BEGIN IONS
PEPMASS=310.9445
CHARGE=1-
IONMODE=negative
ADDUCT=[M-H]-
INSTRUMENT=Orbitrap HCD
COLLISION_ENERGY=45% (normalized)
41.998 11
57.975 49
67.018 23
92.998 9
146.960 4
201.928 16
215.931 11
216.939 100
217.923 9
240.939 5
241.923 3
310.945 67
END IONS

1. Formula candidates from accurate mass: C13H7Cl2O3P (+2.5 ppm), C12H6Cl2N2O2S (-3.0 ppm), C9H6ClFO7S (+3.5 ppm), C7H9Cl2F2O5P (-4.8 ppm); 29 CHNOPSFCl formulas within 5 ppm
2. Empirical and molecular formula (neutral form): C12H6Cl2N2O2S
3. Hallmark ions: 41.998 = cyanate
4. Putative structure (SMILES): O=C(Nc1nc2c(Cl)ccc(Cl)c2s1)c1ccco1
